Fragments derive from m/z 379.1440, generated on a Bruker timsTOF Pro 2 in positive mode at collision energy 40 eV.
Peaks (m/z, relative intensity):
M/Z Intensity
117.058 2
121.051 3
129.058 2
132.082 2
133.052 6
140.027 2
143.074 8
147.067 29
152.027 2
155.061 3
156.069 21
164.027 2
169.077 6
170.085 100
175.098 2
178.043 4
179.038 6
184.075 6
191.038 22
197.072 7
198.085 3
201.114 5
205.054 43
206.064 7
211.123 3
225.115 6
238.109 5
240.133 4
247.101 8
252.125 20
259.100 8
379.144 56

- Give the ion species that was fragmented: [M+H]+
- What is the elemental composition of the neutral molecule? C20H19ClN6
- Candidate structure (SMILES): CC1(C)Cc2c(cnn2-c2ccccc2Cl)CN(c2ccnc(C#N)n2)C1
